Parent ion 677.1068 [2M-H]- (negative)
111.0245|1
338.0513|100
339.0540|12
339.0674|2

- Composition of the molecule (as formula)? C15H14FNO5S
- Precursor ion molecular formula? C30H27F2N2O10S2-
- Canonical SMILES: C(O)CN(c1ccccc1)S(=O)(=O)c1cc(F)cc(C(=O)O)c1
- Known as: 3-fluoro-5-[(2-hydroxyethyl)(phenyl)sulfamoyl]benzoic acid
- Instrument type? Bruker timsTOF Pro 2
- CE: 20 eV
- CCS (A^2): 239.4
